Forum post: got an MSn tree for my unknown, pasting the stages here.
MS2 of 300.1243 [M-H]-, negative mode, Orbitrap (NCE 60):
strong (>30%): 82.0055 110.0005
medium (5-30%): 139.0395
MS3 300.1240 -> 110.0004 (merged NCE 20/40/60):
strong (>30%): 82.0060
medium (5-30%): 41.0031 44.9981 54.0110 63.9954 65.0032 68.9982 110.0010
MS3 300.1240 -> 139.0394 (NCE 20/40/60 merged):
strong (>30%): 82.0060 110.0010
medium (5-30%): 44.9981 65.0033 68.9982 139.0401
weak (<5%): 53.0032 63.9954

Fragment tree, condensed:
C17H18NO4- -(C12H16NO)-> C5H2O3-
C17H18NO4- -(C10H11NO)-> C7H7O3-
- So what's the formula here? C17H19NO4
- Identify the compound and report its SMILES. CCOc1coc(C(=O)NCCCc2ccccc2)cc1=O
